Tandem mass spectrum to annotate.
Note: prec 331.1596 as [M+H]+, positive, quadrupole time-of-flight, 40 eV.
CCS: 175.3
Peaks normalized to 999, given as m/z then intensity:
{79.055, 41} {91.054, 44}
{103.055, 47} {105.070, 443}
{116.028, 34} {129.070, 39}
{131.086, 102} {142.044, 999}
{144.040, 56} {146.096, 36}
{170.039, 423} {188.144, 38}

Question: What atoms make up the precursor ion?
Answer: C17H23N4OS+
Question: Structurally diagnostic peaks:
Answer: 91.054 = benzyl/tropylium
Question: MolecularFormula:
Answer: C17H22N4OS
Question: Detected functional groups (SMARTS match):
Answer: amide; thioether; benzene ring
Question: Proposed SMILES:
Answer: C=CCN(CCc1ccccc1)C(=O)C(C)Sc1nncn1C
